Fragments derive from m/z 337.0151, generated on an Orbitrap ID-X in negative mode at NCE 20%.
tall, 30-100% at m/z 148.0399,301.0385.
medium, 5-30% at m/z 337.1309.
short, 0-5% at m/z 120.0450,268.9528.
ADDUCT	[M+Cl]-
FORMULA	C15H11ClN2O3
CLASS	Benzoxazoles
SMILES	O=C(Cn1c(=O)oc2ccccc21)Nc1ccc(Cl)cc1
